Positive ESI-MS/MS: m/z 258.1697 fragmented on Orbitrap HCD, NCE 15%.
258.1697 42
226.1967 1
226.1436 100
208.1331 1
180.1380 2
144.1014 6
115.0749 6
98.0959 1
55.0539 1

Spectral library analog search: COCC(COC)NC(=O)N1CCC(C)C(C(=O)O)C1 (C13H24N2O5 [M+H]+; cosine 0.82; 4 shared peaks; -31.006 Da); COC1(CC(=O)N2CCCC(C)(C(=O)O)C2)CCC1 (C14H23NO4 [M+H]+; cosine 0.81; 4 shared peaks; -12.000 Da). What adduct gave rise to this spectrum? [M+H]+. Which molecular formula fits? C13H23NO4. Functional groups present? carboxylic acid; amide; methoxy; piperidine. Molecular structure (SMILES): COC(C)CCC(=O)N1CCCC(C)(C(=O)O)C1.
